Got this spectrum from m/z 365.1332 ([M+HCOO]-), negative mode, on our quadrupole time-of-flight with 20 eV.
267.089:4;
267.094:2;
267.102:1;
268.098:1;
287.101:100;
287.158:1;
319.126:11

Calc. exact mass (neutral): 320.1336
Which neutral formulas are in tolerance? C14H19F3N2O3 (+0.7 ppm), C8H20F3N6O2P (+3.9 ppm), C17H18F2N2O2 (+4.3 ppm), C9H22F2N4O4S (+6.3 ppm), C9H20N8O3S (-9.1 ppm); 47 CHNOPSFCl formulas within 10 ppm
Write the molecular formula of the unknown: C17H18F2N2O2
Give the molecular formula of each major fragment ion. 319.126 C17H17F2N2O2-; 287.101 C16H13F2N2O-
What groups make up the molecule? amide; methoxy; benzene ring; aryl fluoride
Which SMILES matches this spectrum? COCC(NC(=O)c1[nH]ccc1C1CC1)c1ccc(F)c(F)c1
